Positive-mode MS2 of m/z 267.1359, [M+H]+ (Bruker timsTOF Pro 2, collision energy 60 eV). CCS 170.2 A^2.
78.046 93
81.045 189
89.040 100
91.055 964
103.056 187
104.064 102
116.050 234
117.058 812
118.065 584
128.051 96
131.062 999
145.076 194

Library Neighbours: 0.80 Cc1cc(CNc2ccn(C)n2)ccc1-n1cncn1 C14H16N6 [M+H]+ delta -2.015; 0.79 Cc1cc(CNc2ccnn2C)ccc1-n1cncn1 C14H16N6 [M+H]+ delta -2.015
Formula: C14H14N6
Smiles: Cc1cc(CNc2cnccn2)ccc1-n1cncn1
